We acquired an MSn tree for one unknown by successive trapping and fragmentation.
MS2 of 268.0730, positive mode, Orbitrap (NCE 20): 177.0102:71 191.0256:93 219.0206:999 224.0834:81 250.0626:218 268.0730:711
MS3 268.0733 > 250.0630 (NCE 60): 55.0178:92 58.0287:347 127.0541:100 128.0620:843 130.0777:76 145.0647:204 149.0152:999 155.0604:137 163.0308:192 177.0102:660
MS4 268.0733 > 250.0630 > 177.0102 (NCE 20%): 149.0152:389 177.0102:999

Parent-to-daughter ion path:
C13H15ClNO3+ -(H2O)-> C13H13ClNO2+ -(C3H7NO)-> C10H6ClO+
Question: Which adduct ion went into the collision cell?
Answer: [M+H]+
Question: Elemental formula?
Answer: C13H14ClNO3
Question: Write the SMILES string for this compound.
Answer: CN1C(=O)CCC(C(=O)O)C1c1cccc(Cl)c1
